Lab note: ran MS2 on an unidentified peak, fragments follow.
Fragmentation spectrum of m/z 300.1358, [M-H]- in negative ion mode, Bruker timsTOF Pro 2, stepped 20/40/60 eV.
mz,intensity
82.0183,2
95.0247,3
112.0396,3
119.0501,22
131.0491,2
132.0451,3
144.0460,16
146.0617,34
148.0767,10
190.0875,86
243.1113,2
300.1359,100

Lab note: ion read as [M-H]-, so M = 300.1358 + 1.0073 = 301.1431 Da.
Entry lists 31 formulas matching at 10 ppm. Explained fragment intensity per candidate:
C16H19N3O3 +1.4 ppm, 100%
C10H20N7O2P +4.9 ppm, 100%
C9H16FN9O2 +6.6 ppm, 100%
Coverage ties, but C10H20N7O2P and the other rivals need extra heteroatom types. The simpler C16H19N3O3 is right (+1.4 ppm; RDBE 9).
Assign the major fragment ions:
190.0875 C11H12NO2-, loss of C5H6N2O
148.0767 C9H10NO-, loss of C7H8N2O2
146.0617 C9H8NO-, loss of C7H10N2O2
144.0460 C9H6NO-, loss of C7H12N2O2
119.0501 C8H7O-, loss of C8H11N3O2
Fragment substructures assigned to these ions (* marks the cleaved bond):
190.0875 *CC(=O)N1CCc2ccc(O)cc2C1
148.0767 *N1CCc2ccc(O)cc2C1
146.0617 *N1CCc2ccc(O)cc2C1
Final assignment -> 1-(7-hydroxy-1,2,3,4-tetrahydroisoquinolin-2-yl)-4-(3-methyl-1,2,4-oxadiazol-5-yl)butan-1-one, C16H19N3O3, Cc1noc(CCCC(=O)N2CCc3ccc(O)cc3C2)n1
